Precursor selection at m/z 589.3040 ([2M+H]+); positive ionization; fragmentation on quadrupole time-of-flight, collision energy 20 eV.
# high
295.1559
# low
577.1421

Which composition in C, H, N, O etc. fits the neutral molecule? C17H18N4O. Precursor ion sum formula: C34H37N8O2+. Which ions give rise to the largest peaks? 295.1559 C17H19N4O+.
